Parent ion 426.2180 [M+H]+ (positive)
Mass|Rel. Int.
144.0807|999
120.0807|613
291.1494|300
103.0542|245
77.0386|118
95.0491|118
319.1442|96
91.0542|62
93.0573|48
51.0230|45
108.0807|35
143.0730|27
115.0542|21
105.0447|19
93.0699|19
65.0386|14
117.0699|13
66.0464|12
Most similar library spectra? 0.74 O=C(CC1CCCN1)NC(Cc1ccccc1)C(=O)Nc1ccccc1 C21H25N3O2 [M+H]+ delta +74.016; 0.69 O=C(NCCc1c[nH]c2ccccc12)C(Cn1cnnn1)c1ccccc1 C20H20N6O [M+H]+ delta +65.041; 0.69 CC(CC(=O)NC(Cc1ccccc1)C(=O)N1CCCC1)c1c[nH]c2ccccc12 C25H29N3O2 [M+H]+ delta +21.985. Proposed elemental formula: C27H27N3O2. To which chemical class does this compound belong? Carboxylic acids and derivatives / Amino acids, peptides, and analogues. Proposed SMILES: Cc1[nH]c2ccccc2c1CC(=O)NC(Cc1ccccc1)C(=O)N(C)c1ccccc1. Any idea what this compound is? pf74. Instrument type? Orbitrap ID-X, MSn scans merged into one pseudo-MS2. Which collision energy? NCE 15/20/40/60 merged.
